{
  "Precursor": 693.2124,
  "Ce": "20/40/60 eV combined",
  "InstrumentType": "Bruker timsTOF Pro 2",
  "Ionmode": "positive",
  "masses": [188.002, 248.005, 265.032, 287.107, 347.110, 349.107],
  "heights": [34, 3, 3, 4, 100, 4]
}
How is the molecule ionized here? [2M+H]+
Exact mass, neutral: 346.1021
From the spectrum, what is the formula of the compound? C14H22N2O4S2
Peak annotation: 248.005 C8H10NO4S2+; 188.002 C6H6NO4S+
Functional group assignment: amide, sulfonamide, thioether, furan
Connectivity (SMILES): c1(C(=O)N2CCSC(CC)(CC)C2)cc(S(N)(=O)=O)oc1C
